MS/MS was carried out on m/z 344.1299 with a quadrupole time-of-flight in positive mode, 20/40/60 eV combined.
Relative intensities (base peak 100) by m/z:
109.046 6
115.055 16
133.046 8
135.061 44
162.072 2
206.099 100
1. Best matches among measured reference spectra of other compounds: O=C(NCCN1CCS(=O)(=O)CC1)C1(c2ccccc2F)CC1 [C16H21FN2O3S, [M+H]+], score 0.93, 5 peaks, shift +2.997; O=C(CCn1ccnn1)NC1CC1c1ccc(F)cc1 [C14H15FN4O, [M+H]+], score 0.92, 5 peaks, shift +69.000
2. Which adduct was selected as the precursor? [M+H]+
3. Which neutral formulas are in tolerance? C13H22N5O2PS (-1.6 ppm), C19H18FNO4 (+1.9 ppm), C12H26NO6PS (+2.3 ppm), C9H19F2N7O3S (-3.5 ppm), C12H23FNO7P (+8.8 ppm); 66 CHNOPSFCl formulas within 10 ppm
4. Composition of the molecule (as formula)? C19H18FNO4
5. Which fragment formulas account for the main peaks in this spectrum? 206.099 C12H13FNO+, 135.061 C9H8F+, 133.046 C9H6F+, 109.046 C7H6F+
6. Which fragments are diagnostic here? 109.046 = fluorobenzyl
7. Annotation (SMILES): O=C(NCCOc1ccc2c(c1)OCO2)C1(c2ccc(F)cc2)CC1
